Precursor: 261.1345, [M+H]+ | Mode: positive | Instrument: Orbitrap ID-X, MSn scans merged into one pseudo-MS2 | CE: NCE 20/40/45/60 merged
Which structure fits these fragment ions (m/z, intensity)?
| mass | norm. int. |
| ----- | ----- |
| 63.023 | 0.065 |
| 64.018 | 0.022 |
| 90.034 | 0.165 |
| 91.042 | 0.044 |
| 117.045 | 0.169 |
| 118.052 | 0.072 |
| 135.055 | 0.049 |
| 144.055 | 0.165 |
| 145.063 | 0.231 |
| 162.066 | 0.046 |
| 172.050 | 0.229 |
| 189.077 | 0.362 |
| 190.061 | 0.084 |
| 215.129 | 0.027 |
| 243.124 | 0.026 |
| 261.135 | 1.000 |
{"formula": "C13H16N4O2", "smiles": "CCC(CO)NC(=O)c1ccc2c(N)ncnc2c1"}
